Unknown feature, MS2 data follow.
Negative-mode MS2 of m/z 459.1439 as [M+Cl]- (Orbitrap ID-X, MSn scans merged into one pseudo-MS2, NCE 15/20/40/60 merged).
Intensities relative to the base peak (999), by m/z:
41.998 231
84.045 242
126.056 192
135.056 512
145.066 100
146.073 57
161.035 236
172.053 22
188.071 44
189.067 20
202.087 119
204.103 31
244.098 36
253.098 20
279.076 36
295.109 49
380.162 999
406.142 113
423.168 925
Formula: C22H24N4O5
SMILES: COc1ccc(C2C(C(=O)Nc3cccc(C(=O)NC(N)=O)c3)CCC(=O)N2C)cc1
